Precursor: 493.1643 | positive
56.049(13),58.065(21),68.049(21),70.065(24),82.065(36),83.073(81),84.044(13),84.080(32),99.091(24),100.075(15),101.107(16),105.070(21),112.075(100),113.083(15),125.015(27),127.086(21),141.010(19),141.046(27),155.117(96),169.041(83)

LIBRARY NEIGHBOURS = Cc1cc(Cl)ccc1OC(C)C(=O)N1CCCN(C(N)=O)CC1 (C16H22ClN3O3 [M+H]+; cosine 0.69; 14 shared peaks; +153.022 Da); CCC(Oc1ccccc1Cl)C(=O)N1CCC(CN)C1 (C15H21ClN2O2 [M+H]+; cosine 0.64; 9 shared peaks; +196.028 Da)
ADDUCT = [M+H]+
NEUTRAL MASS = 492.1583
CANDIDATE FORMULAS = C24H30ClN2O5P (-2.2 ppm), C32H25FO2S (+2.2 ppm), C25H30Cl2N2O4 (-2.5 ppm), C18H29ClN6O6S (+2.5 ppm); 199 CHNOPSFCl formulas within 5 ppm
FORMULA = C25H30Cl2N2O4
FRAGMENTS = 169.041 C9H10ClO+, 155.117 C8H15N2O+, 112.075 C6H10NO+, 83.073 C5H9N+, 82.065 C5H8N+
RDBE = 11
GROUPS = amide; benzene ring; aryl chloride
SMILES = Cc1cc(Cl)ccc1OC(C)C(=O)N1CCCN(C(=O)C(C)Oc2ccc(Cl)cc2C)CC1
INSTRUMENT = Orbitrap ID-X
COLLISION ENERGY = NCE 60%
